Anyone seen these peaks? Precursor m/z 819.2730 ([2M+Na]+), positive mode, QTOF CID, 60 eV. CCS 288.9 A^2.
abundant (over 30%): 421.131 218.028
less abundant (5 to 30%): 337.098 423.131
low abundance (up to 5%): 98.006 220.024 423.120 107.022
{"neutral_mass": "398.1413", "formula": "C20H22N4O3S", "smiles": "Cc1nc(C2(NC(=O)c3ccc(OCc4cscn4)cc3)CCCCC2)no1"}
